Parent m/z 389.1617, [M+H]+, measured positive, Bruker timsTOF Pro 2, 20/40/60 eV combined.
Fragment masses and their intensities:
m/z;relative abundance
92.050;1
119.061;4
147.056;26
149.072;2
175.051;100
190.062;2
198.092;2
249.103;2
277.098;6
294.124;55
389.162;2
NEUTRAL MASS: 388.1535
PRECURSOR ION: C22H21N4O3+
FORMULA: C22H20N4O3
RDBE: 15
GROUPS: amide, benzene ring, pyridine, furan, pyrazole
SMILES: c1cc(CNC(=O)c2cn(C)nc2-c2ccoc2)ccc1Cn1ccccc1=O
